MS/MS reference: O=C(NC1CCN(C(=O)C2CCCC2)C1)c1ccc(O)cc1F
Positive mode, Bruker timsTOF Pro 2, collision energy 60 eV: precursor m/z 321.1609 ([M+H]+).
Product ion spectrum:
- 70.0657 → 29 = C4H8N+
- 83.0295 → 113 = C5H4F+
- 87.0921 → 34 = C4H11N2+
- 111.0247 → 64 = C6H4FO+
- 139.0194 → 999 = C7H4FO2+
Ion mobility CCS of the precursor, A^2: 176.2
